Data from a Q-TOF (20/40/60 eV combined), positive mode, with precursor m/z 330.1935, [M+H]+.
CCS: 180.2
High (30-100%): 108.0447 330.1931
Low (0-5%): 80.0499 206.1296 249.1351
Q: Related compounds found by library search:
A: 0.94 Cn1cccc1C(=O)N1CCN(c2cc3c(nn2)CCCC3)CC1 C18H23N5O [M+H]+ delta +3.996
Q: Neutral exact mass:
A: 329.1852
Q: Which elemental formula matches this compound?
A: C17H23N5O2
Q: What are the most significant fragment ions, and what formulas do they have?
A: 249.1351 C12H17N4O2+; 206.1296 C11H16N3O+; 108.0447 C6H6NO+; 80.0499 C5H6N+
Q: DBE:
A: 9
Q: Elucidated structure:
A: COC1CC(CNC(=O)c2ccn(C)c2)N(c2cc(C)ncn2)C1
